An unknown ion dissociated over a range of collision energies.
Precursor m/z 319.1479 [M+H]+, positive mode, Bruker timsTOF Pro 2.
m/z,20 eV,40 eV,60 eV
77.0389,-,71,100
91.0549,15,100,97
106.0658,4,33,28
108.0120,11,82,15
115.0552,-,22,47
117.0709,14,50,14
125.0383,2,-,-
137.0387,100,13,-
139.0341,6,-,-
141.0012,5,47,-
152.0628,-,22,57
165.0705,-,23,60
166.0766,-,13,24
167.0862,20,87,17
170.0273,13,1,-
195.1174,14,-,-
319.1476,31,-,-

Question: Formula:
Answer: C17H22N2O2S
Question: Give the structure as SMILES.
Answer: CN(C)S(=O)(=O)NCCC(c1ccccc1)c1ccccc1
